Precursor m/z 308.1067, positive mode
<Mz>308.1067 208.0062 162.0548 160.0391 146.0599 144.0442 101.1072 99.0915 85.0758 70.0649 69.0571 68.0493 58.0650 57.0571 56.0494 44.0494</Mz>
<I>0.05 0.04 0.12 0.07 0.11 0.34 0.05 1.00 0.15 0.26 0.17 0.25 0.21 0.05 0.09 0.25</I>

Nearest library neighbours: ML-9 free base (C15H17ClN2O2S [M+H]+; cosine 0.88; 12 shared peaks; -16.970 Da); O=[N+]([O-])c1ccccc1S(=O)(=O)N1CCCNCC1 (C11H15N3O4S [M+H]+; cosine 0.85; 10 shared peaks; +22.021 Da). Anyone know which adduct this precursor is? [M+H]+. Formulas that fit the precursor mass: C14H17N3O3S (+1.2 ppm), C14H15ClFN5 (-1.9 ppm), C13H19ClFNO4 (+2.5 ppm), C12H19FNO5P (+3.0 ppm), C11H15F2N3O5 (+4.7 ppm); 25 CHNOPSFCl formulas within 5 ppm. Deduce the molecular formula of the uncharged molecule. C14H17N3O3S. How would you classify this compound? Isoquinolines and derivatives / Isoquinolones and derivatives. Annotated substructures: secondary amine; sulfonamide; benzene ring; pyridine. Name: Hydroxyfasudil. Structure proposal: O=c1[nH]ccc2c(S(=O)(=O)N3CCCNCC3)cccc12. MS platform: Orbitrap ID-X. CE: 45% (normalized).
